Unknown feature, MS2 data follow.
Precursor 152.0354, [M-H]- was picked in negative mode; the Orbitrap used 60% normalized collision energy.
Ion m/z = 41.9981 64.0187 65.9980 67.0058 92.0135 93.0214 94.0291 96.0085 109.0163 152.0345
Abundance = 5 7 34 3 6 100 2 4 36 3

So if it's [M-H]-, the molecule itself is 152.0354 + 1.0073 = 153.0427 Da.
Mass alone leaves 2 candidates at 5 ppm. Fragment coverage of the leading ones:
C7H7NO3 +0.5 ppm, 100%
C5H9F2NS +2.0 ppm, 0%
m/z 93.0214 unexplained by C5H9F2NS; explained by C7H7NO3 as C5H3NO-.
Fragment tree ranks C7H7NO3 first (+0.5 ppm, RDBE 5).
Explaining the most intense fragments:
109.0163 C5H3NO2-, loss of C2H3O
93.0214 C5H3NO-, loss of C2H3O2
92.0135 C5H2NO-, loss of C2H4O2
64.0187 C4H2N-, loss of C3H4O3
Likely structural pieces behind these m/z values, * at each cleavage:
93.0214 *c1ccc(O)cn1
92.0135 *c1ccc(O)cn1
The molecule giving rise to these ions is COC(=O)c1ccc(O)cn1 (C7H7NO3).
